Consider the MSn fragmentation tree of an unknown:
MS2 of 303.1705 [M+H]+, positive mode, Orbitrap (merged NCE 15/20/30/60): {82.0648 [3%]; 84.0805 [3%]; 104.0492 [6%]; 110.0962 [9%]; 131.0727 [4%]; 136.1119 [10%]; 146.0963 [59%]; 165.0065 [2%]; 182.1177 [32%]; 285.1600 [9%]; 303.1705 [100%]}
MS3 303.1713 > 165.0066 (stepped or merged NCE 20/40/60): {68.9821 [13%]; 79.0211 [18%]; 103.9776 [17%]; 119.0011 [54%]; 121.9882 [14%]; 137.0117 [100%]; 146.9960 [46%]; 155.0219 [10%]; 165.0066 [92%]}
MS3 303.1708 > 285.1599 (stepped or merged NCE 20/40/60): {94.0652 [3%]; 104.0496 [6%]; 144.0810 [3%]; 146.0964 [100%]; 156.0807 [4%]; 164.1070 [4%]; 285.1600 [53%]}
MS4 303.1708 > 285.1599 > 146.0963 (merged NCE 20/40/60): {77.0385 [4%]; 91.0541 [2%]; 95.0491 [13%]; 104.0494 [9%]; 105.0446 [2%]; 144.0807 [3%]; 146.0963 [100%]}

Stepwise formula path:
C17H23N2O3+ -(H2O)-> C17H21N2O2+ -(C7H9NO2)-> C10H12N+
1. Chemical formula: C17H22N2O3
2. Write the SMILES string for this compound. O=C(O)C1CCCN(C2CCCN(c3ccccc3)C2=O)C1
